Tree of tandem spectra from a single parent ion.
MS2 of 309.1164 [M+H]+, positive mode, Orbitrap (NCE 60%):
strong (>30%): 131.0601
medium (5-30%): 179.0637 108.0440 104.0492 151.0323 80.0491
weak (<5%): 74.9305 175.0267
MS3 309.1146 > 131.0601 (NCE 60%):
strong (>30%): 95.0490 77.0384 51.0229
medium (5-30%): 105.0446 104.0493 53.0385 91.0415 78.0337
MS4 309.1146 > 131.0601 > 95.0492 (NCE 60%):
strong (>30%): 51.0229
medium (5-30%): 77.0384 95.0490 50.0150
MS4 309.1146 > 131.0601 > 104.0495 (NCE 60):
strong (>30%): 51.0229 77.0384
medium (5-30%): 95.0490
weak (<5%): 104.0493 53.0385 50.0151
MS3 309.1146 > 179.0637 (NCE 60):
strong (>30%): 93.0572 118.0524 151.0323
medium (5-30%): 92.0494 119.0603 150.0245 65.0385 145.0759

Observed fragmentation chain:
C17H17N4S+ -(C9H10N2S)-> C8H7N2+ -(CHN)-> C7H6N+
C17H17N4S+ -(C8H6N2)-> C9H11N2S+
Formula	C17H16N4S
Smiles	CCn1c(SCc2nc3ccccc3[nH]2)nc2ccccc21
